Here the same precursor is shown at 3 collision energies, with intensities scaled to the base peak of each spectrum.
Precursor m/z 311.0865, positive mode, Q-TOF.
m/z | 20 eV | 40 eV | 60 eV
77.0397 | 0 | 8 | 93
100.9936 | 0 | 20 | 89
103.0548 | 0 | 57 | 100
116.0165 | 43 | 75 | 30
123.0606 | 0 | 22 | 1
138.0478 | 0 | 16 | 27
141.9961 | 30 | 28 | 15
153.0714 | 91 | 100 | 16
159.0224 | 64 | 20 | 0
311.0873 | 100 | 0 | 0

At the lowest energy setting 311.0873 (C14H16FN2O3S+) is the base peak; at the highest, 103.0548 (C8H7+) is.
- How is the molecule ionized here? [M+H]+
- Product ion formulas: 159.0224 C5H7N2O2S+, 153.0714 C9H10FO+, 141.9961 C5H4NO2S+, 138.0478 C8H7FO+, 123.0606 C8H8F+, 116.0165 C4H6NOS+, 103.0548 C8H7+
- Molecular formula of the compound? C14H15FN2O3S
- Structure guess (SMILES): COc1cc(C(=O)NC(C)c2c(F)cccc2OC)sn1
